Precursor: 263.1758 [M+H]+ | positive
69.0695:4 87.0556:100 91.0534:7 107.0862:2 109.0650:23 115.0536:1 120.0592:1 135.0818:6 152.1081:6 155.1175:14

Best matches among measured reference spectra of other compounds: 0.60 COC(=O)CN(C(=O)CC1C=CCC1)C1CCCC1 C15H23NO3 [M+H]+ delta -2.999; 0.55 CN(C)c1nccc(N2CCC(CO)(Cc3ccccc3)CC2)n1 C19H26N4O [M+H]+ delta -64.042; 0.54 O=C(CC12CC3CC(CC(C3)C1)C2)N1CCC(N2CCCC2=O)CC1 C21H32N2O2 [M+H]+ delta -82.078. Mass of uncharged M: 262.1681. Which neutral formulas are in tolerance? C8H22N8S (-1.1 ppm), C15H22N2O2 (+1.5 ppm), C12H23FN2O3 (-2.9 ppm), C13H27O3P (-4.8 ppm); 7 CHNOPSFCl formulas within 10 ppm. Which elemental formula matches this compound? C15H22N2O2. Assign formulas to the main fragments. 155.1175 C8H15N2O+; 135.0818 C9H11O+; 109.0650 C7H9O+; 91.0534 C7H7+; 87.0556 C3H7N2O+. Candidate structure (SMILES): Cc1cccc(OCCNC(=O)NC2CCCC2)c1. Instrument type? Bruker timsTOF Pro 2. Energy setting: 40 eV. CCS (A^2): 169.1.
